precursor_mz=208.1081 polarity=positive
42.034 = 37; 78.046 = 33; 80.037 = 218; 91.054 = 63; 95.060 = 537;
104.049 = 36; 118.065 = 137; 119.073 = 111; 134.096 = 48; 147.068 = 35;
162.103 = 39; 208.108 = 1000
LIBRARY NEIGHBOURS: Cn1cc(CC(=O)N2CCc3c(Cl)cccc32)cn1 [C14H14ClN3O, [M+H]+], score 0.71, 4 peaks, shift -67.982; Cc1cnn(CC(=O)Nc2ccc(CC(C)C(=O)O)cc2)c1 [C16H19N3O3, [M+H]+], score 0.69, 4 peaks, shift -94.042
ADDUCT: [M+H]+
CANDIDATE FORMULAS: C10H13N3O2 (+0.2 ppm), C5H14ClN7 (+4.4 ppm)
FORMULA: C10H13N3O2
SMILES: CN(C)c1cc(C(=O)O)nnc1C1CC1
INSTRUMENT: Orbitrap ID-X
COLLISION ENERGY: NCE 20/45/60 merged
